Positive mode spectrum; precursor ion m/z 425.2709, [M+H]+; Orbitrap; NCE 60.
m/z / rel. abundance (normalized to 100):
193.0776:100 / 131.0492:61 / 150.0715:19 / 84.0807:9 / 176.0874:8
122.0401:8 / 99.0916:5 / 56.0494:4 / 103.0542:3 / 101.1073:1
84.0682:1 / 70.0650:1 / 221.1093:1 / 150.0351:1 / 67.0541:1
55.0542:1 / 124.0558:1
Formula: C25H33FN4O. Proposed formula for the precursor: C25H34FN4O+. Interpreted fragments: 193.0776 C10H10FN2O+; 150.0715 C9H9FN+; 131.0492 C9H7O+. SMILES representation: CC1CN(Cc2ccc(CC(=O)N3CCC(Nc4cccc(F)c4)CC3)cc2)CCN1. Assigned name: Camicinal.
